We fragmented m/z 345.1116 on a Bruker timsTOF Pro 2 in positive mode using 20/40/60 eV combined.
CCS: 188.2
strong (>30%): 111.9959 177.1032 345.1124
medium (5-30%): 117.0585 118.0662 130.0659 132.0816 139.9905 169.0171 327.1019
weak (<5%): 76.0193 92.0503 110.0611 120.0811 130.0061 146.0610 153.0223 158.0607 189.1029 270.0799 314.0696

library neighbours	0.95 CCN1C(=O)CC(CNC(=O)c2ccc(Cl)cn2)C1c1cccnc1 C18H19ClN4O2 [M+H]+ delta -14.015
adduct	[M+H]+
neutral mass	344.1040
candidate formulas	C17H17ClN4O2 (+0.9 ppm), C22H16O4 (-1.6 ppm), C18H20N2OS2 (+7.6 ppm), C23H14F2O (+8.9 ppm); 90 CHNOPSFCl formulas within 10 ppm
formula	C17H17ClN4O2
fragments	169.0171 C7H6ClN2O+, 139.9905 C6H3ClNO+, 111.9959 C5H3ClN+
groups	amide; lactam; pyridine; aryl chloride
smiles	CN1C(=O)CC(CNC(=O)c2ccc(Cl)cn2)C1c1cccnc1
